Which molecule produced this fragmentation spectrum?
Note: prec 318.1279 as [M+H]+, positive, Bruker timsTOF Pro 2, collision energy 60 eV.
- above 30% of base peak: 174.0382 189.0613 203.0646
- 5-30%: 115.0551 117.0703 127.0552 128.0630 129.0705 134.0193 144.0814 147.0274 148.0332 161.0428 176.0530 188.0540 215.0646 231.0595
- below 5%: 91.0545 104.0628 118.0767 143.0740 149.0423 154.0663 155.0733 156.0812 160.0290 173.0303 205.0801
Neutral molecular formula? C16H19N3O2S. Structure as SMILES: CC(=O)N(C)CC(=O)NCc1ccc(-c2scnc2C)cc1.
